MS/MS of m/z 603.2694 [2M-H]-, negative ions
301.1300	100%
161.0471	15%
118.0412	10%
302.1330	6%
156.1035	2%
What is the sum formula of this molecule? C15H18N4O3. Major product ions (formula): 301.1300 C15H17N4O3-, 161.0471 C7H5N4O-, 118.0412 C6H4N3-. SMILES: CC1(NC(=O)c2cnn3cccnc23)CCCCC1C(=O)O. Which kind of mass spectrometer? Bruker timsTOF Pro 2. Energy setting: 60 eV. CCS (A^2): 230.8.
